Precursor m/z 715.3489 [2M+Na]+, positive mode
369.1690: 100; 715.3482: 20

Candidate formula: C21H22N4O. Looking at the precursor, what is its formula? C42H44N8NaO2+. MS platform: Bruker timsTOF Pro 2. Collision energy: 20 eV. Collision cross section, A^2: 269.3.
